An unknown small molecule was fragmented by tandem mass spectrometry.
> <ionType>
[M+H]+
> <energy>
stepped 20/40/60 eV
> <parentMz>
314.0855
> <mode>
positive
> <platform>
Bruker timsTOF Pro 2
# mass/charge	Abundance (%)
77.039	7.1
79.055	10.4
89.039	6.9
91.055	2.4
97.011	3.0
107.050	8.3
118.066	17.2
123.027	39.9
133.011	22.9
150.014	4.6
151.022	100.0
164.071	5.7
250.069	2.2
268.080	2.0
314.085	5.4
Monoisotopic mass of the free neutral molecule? 313.0773
Write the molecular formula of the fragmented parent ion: C17H16NO3S+
Which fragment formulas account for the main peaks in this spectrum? 151.022 C8H7OS+; 133.011 C8H5S+; 123.027 C7H7S+; 118.066 C8H8N+; 79.055 C6H7+
Predicted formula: C17H15NO3S
Substance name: rac-1-[(1R,2R)-2-(thiophen-3-yl)cyclopropanecarbonyl]-2,3-dihydro-1H-indole-3-carboxylic acid
Enter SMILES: O=C(O)C1CN(C(=O)C2CC2c2ccsc2)c2ccccc21
